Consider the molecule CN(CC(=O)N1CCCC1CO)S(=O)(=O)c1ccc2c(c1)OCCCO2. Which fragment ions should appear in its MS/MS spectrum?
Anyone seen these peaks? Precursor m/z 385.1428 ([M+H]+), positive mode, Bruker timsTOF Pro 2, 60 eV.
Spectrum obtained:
Intense: 107.013,149.060
Moderate: 77.039,84.081,91.055,177.066
